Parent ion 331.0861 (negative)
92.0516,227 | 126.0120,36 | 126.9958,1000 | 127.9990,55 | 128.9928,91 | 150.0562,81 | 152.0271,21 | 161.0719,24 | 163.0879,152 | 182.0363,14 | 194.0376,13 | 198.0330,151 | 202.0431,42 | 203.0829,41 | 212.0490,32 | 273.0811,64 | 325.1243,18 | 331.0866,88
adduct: [M-H]-
candidate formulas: C17H17ClN2O3 (+1.8 ppm), C12H22F2O4S2 (+1.9 ppm), C12H26Cl2N2S2 (+5.8 ppm); 83 CHNOPSFCl formulas within 10 ppm
formula: C17H17ClN2O3
fragments: 163.0879 C9H11N2O-, 126.9958 C6H4ClO-, 92.0516 C6H6N-
rdbe: 10
smiles: CC(NC(=O)COc1ccc(Cl)cc1)C(=O)Nc1ccccc1
name: 2-[2-(4-chlorophenoxy)acetamido]-N-phenylpropanamide
instrument: Bruker timsTOF Pro 2
collision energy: 20/40/60 eV combined
ccs: 175.7
